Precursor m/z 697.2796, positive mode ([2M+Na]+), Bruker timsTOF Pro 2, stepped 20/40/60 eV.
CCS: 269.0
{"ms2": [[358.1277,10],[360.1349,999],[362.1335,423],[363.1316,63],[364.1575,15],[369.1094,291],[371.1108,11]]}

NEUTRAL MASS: 337.1445
FORMULA: C18H24ClNO3
